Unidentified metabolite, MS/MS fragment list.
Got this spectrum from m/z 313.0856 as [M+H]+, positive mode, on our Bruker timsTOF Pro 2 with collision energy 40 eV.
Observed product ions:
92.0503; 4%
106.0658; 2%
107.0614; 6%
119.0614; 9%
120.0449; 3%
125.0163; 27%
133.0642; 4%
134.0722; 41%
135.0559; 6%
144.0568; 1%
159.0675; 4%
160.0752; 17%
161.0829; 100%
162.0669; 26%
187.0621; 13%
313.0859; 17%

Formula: C16H13ClN4O
Smiles: C(=O)(Cc1cccc(Cl)c1)Nc1ccc(-c2nnc[nH]2)cc1
Name: 2-(3-chlorophenyl)-N-[4-(4H-1,2,4-triazol-3-yl)phenyl]acetamide
